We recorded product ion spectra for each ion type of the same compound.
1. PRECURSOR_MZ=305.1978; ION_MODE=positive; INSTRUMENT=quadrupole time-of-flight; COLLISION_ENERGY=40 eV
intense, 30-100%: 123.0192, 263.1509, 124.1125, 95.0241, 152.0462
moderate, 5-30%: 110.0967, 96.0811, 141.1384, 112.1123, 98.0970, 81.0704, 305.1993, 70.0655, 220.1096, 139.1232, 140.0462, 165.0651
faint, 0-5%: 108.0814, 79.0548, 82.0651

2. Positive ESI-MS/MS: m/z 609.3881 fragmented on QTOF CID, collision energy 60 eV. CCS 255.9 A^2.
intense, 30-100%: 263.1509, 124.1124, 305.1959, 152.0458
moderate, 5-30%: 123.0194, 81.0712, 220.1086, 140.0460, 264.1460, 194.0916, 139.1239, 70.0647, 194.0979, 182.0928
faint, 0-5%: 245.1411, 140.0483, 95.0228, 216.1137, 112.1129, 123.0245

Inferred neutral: 304.1905 from 305.1978 as [M+H]+, 304.1904 from 609.3881 as [2M+H]+
{"formula": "C16H24N4O2", "fragments": "from the [M+H]+ precursor, 263.1509 C13H19N4O2+, 152.0462 C6H6N3O2+, 124.1125 C8H14N+, 123.0192 C5H3N2O2+, 95.0241 C4H3N2O+", "smiles": "CC(C)Oc1cnc(C(=O)N2CCC3(CCN(C)C3)C2)cn1"}
